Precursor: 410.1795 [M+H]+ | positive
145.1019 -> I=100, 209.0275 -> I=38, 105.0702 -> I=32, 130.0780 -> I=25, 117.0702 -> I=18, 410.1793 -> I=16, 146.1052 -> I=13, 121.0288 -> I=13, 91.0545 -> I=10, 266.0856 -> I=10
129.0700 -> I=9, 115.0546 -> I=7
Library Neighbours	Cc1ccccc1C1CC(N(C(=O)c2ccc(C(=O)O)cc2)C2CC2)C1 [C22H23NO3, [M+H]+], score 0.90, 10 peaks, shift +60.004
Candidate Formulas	C17H33ClN3O2PS (+0.6 ppm), C24H27NO3S (+2.6 ppm), C14H25F6N5S (-3.1 ppm), C10H27ClF2N9O2P (+9.9 ppm); 109 CHNOPSFCl formulas within 10 ppm
Formula	C24H27NO3S
Diagnostic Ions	91.0545 = benzyl/tropylium
Smiles	Cc1ccccc1C1CC(N(C(=O)c2ccc(S(=O)(=O)C3CC3)cc2)C2CC2)C1
Instrument	Bruker timsTOF Pro 2
Collision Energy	stepped 20/40/60 eV
Ccs	210.8
